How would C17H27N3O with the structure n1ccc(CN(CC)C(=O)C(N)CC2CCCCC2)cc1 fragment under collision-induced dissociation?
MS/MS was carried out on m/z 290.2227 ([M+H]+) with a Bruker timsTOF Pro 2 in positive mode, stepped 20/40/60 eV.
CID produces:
**MAJOR (over 30%)** 126.128	137.108	290.223
**MODERATE (5 to 30%)** 80.050	92.050	107.061	135.092	273.197
Collision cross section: 179.0
